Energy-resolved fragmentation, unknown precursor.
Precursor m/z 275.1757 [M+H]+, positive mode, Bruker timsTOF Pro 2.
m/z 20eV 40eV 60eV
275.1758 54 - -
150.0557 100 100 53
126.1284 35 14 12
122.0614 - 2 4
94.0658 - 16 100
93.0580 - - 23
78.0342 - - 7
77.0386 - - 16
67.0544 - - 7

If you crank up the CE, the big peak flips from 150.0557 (C8H8NO2+) to 94.0658 (C6H8N+).
{"fragments": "150.0557 C8H8NO2+, 126.1284 C8H16N+, 94.0658 C6H8N+, 93.0580 C6H7N+, 77.0386 C6H5+", "formula": "C16H22N2O2", "smiles": "Cc1cc(C)c(C(=O)N2CC3CCCCC3C2)c(=O)[nH]1"}
